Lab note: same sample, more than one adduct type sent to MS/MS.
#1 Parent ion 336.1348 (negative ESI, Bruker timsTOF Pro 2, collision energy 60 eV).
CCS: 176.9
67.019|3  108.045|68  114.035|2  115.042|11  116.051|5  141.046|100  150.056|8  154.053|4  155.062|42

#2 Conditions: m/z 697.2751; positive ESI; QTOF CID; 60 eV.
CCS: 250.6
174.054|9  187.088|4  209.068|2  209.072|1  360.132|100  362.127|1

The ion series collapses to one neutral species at 337.1421 from 336.1348 as [M-H]-, 337.1429 from 697.2751 as [2M+Na]+.
Anyone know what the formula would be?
C19H19N3O3
Determine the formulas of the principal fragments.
from the [M-H]- precursor, 155.062 C10H7N2-, 150.056 C8H8NO2-, 141.046 C9H5N2-, 115.042 C8H5N-, 108.045 C6H6NO-
Write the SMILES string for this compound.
CC(=O)Nc1cccc(OCCNC(=O)c2ccc3cc[nH]c3c2)c1
